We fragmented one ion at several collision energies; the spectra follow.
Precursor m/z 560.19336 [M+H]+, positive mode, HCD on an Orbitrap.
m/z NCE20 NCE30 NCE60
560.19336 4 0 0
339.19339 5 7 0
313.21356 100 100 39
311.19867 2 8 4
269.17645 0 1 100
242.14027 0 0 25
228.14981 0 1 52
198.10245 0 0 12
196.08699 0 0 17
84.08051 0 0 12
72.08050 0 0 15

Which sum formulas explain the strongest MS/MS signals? 313.21356 C17H25N6+, 242.14027 C13H16N5+, 196.08699 C12H10N3+, 84.08051 C5H10N+, 72.08050 C4H10N+
Elemental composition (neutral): C26H31Cl2N7O3
SMILES: CCN1CCN(c2ccc(Nc3cc(N(C)C(=O)Nc4c(Cl)c(OC)cc(OC)c4Cl)ncn3)cc2)CC1
Proper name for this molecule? Infigratinib
